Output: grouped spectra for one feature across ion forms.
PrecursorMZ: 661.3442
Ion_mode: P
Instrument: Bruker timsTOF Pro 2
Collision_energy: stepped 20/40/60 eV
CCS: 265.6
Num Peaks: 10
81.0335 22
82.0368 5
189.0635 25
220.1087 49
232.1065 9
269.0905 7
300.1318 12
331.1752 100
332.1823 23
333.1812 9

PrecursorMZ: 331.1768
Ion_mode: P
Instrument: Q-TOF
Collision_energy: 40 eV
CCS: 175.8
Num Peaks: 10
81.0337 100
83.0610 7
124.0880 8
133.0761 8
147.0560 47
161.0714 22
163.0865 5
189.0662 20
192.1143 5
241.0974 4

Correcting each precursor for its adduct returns 330.1685 from 661.3442 as [2M+H]+; 330.1695 from 331.1768 as [M+H]+.
- Neutral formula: C17H22N4O3
- For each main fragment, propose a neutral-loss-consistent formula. from the [2M+H]+ precursor, 331.1752 C17H23N4O3+, 232.1065 C12H14N3O2+, 220.1087 C11H14N3O2+, 81.0335 C5H5O+
- Structure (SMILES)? CN(Cc1ccco1)C(=O)C1CCC(=O)N(C)C1c1ccnn1C
